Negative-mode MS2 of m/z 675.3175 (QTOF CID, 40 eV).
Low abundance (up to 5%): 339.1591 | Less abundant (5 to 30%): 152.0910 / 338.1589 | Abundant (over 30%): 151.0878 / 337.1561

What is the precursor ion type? [2M-H]-. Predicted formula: C20H22N2O3. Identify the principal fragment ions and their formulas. 337.1561 C20H21N2O3-, 151.0878 C8H11N2O-. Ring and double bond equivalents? 11. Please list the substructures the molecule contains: amide, benzene ring, pyridine, furan. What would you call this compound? 2-(5,6-dimethyl-1-benzofuran-3-yl)-N-[(3,5-dimethyl-4-oxo-1,4-dihydropyridin-2-yl)methyl]acetamide. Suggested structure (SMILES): Cc1cc2occ(CC(=O)NCc3[nH]cc(C)c(=O)c3C)c2cc1C.
